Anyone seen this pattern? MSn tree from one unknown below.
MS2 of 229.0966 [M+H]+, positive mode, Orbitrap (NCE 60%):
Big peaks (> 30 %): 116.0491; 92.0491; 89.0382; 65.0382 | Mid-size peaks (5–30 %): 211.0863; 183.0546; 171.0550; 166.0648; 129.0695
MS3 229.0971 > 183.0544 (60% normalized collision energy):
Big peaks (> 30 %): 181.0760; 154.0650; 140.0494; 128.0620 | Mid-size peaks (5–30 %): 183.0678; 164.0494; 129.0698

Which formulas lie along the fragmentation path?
C13H13N2O2+ -(C2H6O)-> C11H7N2O+
{"formula": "C13H12N2O2", "name": "2-(3-cyclopropyl-1H-pyrazol-1-yl)benzoic acid", "smiles": "OC(=O)c1ccccc1-n1ccc(C2CC2)n1"}
